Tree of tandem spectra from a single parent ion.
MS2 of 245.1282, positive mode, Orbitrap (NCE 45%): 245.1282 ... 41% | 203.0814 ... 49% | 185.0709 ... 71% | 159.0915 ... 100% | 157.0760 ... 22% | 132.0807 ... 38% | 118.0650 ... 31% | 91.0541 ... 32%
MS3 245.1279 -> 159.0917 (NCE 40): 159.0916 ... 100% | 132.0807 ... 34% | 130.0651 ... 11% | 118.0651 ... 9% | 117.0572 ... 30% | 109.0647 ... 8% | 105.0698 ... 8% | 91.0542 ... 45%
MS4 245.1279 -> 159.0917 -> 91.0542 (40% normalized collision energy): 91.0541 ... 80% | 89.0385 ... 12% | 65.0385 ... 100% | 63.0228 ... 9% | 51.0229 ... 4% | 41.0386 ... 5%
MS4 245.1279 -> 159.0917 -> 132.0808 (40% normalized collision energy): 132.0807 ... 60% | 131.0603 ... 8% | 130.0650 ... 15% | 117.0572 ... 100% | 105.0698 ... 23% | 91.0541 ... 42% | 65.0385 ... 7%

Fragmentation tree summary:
C14H17N2O2+ -(C4H6O2)-> C10H11N2+ -(C3H4N2)-> C7H7+
C14H17N2O2+ -(C4H6O2)-> C10H11N2+ -(CHN)-> C9H10N+
Which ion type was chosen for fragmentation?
[M+H]+
Q: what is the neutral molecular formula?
C14H16N2O2
Deduced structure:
Cc1ccccc1-n1ncc(C(=O)O)c1C(C)C
